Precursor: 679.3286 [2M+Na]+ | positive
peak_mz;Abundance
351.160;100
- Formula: C18H21FN4O
- MS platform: Bruker timsTOF Pro 2
- Collision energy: 20/40/60 eV combined
- CCS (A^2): 247.8
